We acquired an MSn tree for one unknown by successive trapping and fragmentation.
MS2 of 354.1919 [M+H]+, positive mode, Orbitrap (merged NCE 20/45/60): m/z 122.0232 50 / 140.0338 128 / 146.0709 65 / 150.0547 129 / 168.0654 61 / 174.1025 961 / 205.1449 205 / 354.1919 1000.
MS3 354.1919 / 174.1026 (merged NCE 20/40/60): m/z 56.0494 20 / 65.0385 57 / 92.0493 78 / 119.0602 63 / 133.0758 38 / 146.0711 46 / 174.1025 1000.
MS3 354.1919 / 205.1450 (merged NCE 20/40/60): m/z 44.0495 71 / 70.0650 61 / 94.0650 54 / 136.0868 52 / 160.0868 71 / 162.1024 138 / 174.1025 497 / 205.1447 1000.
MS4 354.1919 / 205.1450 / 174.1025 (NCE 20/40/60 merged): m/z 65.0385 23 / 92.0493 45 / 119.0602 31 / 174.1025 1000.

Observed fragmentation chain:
C19H24N5O2+, minus C9H12N2O2 gives C10H12N3+
C19H24N5O2+, minus C8H7NO2 gives C11H17N4+, minus CH5N gives C10H12N3+
{"formula": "C19H23N5O2", "smiles": "CCOc1ncccc1C(=O)N(C)C1CN(c2cc3c(nn2)CCC3)C1"}
